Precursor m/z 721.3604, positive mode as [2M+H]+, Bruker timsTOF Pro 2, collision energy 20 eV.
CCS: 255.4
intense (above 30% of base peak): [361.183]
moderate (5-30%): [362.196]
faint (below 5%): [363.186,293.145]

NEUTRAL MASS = 360.1762
FORMULA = C19H22F2N4O
PRECURSOR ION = C38H45F4N8O2+
FRAGMENTS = 361.183 C19H23F2N4O+
SMILES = O=C(NCC1(c2ccc(F)cc2F)CC1)N1CCCCC1c1cn[nH]c1
